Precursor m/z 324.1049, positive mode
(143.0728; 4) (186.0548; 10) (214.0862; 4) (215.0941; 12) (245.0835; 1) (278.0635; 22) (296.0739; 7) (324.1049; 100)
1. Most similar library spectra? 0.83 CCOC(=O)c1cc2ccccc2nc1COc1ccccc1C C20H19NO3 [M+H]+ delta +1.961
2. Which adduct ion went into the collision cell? [M+H]+
3. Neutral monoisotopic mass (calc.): 323.0980
4. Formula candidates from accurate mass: C11H13N7O5 (-0.6 ppm), C19H17NO2S (-1.2 ppm), C8H17ClF3N5O3 (+1.3 ppm), C7H17F3N5O4P (+1.9 ppm); 27 CHNOPSFCl formulas within 5 ppm
5. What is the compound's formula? C19H17NO2S
6. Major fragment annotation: 296.0739 C17H14NO2S+; 278.0635 C17H12NOS+; 215.0941 C13H13NO2+; 214.0862 C13H12NO2+; 186.0548 C11H8NO2+
7. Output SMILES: CCOC(=O)c1cc2ccccc2nc1CSc1ccccc1
8. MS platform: Orbitrap ID-X
9. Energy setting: NCE 20
